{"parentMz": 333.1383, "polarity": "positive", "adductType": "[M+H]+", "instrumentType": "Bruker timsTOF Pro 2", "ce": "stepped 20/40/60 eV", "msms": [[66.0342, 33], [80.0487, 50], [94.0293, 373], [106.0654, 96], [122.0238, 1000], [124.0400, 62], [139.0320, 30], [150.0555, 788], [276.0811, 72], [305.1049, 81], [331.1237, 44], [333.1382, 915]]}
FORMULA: C16H20N4O2S
SMILES: CCOc1ncccc1C(=O)Nc1nc2c(s1)CN(CC)CC2
